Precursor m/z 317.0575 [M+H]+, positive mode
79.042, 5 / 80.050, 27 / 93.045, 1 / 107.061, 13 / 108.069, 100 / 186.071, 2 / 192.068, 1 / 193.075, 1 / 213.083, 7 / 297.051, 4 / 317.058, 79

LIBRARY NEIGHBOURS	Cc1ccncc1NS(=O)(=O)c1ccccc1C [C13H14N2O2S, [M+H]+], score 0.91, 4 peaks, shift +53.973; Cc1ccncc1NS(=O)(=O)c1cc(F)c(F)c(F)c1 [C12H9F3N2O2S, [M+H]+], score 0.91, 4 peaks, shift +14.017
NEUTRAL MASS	316.0493
FORMULA	C13H11F3N2O2S
NEUTRAL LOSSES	FH (hydrogen fluoride) to 297.051
SMILES	Cc1ccncc1NS(=O)(=O)c1ccccc1C(F)(F)F
INSTRUMENT	Bruker timsTOF Pro 2
COLLISION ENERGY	20/40/60 eV combined
CCS	162.2
